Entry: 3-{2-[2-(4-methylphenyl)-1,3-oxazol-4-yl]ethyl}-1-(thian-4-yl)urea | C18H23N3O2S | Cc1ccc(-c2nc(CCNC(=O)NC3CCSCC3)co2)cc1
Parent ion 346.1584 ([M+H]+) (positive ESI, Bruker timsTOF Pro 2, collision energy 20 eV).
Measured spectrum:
-----
  118.0687 45
  174.0920 151
  186.0919 111
  203.1185 546
  229.0980 1000
  346.1590 150
-----
Collision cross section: 187.1
